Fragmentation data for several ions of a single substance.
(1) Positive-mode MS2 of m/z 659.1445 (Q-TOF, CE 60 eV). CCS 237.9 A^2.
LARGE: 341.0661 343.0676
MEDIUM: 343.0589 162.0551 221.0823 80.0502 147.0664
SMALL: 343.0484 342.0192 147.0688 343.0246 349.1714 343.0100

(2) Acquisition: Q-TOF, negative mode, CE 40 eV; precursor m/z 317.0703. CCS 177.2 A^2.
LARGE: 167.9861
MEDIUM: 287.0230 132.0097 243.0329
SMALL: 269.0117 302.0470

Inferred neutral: 318.0776 from 659.1445 as [2M+Na]+; 318.0776 from 317.0703 as [M-H]-
{"formula": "C16H15ClN2O3", "fragments": "from the [2M+Na]+ precursor, 341.0661 C16H15ClN2NaO3+, 162.0551 C9H8NO2+", "smiles": "COc1ccc(Cl)cc1NC(=O)c1cccc(NC(C)=O)c1"}
